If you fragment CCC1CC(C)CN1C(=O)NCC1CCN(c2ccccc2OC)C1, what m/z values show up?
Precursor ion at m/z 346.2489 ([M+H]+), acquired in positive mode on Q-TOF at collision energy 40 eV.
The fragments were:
(97.1015;5) [C7H13+], (112.1125;6) [C7H14N+], (114.1282;3) [C7H16N+], (136.0764;8) [C8H10NO+], (140.1075;14) [C8H14NO+], (162.0916;2) [C10H12NO+], (188.1077;13) [C12H14NO+], (190.1232;7) [C12H16NO+], (233.1289;100) [C13H17N2O2+]
Ion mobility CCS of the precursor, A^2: 185.4
